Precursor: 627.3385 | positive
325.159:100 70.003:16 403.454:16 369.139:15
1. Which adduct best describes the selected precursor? [2M+Na]+
2. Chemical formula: C16H22N4O2
3. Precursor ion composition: C32H44N8NaO4+
4. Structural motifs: amide, tertiary amine, piperazine
5. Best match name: 1-(1,5-dimethyl-1H-pyrrole-2-carbonyl)-4-[(5-methyl-1,2-oxazol-3-yl)methyl]piperazine
6. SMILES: Cc1cc(CN2CCN(C(=O)c3ccc(C)n3C)CC2)no1
7. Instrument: Bruker timsTOF Pro 2
8. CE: 20/40/60 eV combined
9. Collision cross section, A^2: 245.1
